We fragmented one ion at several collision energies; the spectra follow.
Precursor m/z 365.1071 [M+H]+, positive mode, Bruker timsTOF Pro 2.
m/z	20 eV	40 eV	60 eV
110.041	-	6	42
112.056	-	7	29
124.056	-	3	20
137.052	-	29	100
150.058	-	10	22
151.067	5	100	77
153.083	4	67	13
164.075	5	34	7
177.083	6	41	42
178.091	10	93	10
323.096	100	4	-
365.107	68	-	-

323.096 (C16H17ClFN2O2+) is most intense at low collision energy but is overtaken by 137.052 (C7H6FN2+) at high collision energy.
Question: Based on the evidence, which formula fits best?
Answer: C18H18ClFN2O3
Question: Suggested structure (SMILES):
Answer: O=C1CCN(CC(O)COc2ccccc2Cl)c2ccc(F)cc2N1
